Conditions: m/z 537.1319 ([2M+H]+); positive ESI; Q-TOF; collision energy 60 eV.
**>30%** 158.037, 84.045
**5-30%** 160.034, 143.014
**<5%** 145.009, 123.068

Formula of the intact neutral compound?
C12H13ClN2O3
Functional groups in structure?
amide, lactam, methoxy, benzene ring, aryl chloride
Proposed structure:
COc1ccc(Cl)cc1NC(=O)C1CCC(=O)N1
